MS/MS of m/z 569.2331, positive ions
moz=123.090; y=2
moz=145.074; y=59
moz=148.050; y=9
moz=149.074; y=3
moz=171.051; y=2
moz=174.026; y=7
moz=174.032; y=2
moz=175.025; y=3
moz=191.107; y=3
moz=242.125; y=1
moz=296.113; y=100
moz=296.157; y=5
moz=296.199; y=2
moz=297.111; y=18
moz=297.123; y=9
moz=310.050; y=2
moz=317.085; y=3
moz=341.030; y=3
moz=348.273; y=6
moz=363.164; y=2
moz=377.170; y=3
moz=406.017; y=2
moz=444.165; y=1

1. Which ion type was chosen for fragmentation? [2M+Na]+
2. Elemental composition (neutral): C13H15N5O2
3. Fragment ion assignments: 296.113 C13H15N5NaO2+; 145.074 C7H10N2Na+
4. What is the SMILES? c1(=O)c(NC(=O)NCCc2ccccn2)nccn1C
5. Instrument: Bruker timsTOF Pro 2
6. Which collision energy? stepped 20/40/60 eV
7. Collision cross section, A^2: 242.2
